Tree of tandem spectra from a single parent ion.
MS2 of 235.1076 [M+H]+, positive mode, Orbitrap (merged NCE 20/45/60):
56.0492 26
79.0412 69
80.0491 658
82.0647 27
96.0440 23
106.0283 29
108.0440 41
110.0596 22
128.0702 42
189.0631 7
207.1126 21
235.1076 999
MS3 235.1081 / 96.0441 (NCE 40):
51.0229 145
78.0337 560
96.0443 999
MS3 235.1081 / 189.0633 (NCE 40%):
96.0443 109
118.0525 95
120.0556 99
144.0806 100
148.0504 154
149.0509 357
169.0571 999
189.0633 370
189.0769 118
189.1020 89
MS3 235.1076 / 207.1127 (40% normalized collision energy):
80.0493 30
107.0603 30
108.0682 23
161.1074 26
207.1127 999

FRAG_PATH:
C12H15N2O3+, minus C7H9NO2 gives C5H6NO+
C12H15N2O3+, minus CO gives C11H15N2O2+
{"formula": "C12H14N2O3", "smiles": "c1cnccc1C(=O)N1CCCC(C(=O)O)C1"}
